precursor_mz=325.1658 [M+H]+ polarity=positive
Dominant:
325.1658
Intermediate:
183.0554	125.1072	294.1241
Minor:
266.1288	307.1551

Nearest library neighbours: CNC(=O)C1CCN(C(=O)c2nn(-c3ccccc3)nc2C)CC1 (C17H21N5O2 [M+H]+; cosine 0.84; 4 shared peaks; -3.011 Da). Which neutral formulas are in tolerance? C18H20N4O2 (-0.3 ppm), C13H21ClN8 (+2.3 ppm), C11H20N10S (-2.4 ppm), C13H23F3N4S (-3.2 ppm), C17H24O6 (+3.8 ppm); 18 CHNOPSFCl formulas within 5 ppm. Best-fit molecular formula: C18H20N4O2. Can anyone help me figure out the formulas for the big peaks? 294.1241 C17H16N3O2+, 266.1288 C16H16N3O+, 183.0554 C11H7N2O+, 125.1072 C7H13N2+. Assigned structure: CNC(=O)C1CCCN(C(=O)c2cncnc2-c2ccccc2)C1. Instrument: Orbitrap ID-X. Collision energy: 15% (normalized).
